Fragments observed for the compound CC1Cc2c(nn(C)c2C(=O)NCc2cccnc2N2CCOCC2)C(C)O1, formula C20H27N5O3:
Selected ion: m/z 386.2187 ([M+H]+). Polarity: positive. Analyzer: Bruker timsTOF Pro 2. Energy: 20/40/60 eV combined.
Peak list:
177.1030 -- 100 C10H13N2O+
386.2192 -- 70 C20H28N5O3+
165.1032 -- 70 C9H13N2O+
149.0716 -- 52 C8H9N2O+
121.0765 -- 41 C7H9N2+
193.0980 -- 27 C10H13N2O2+
92.0496 -- 18 C6H6N+
133.0765 -- 16 C8H9N2+
